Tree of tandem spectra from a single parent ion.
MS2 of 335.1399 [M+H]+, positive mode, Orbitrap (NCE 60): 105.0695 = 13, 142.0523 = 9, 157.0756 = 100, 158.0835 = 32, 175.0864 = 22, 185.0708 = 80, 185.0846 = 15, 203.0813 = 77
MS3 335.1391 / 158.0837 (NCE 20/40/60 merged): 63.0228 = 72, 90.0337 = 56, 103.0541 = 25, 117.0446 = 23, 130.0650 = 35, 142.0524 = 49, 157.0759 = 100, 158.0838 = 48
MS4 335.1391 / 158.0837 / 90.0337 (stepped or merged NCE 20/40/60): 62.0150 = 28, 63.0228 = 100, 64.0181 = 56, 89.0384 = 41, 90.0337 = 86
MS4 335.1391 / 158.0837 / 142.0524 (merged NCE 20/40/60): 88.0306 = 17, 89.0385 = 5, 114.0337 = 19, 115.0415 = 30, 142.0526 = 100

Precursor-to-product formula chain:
C20H19N2O3+, minus C10H9O3 gives C10H10N2+, minus CH4 gives C9H6N2+
1. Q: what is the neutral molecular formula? C20H18N2O3
2. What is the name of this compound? 2-(4-methylphenyl)-2-oxoethyl 2,3-dimethyl-6-quinoxalinecarboxylate
3. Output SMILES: Cc1ccc(C(=O)COC(=O)c2ccc3nc(C)c(C)nc3c2)cc1
